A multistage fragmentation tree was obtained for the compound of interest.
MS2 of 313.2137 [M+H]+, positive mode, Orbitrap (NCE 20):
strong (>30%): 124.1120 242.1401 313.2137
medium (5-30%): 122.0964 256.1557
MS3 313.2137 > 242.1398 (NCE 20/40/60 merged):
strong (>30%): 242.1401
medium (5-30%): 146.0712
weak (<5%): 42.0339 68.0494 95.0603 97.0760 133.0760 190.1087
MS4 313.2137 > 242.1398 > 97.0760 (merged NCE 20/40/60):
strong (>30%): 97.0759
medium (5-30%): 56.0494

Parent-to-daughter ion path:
C17H25N6+ -(C4H9N)-> C13H16N5+ -(C8H7N3)-> C5H9N2+
What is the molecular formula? C17H24N6
Propose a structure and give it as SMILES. Cc1cc(C)n(-c2ccc(NC3CCN(C4CC4)CC3)nn2)n1
What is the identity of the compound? N-(1-cyclopropylpiperidin-4-yl)-6-(3,5-dimethyl-1H-pyrazol-1-yl)pyridazin-3-amine
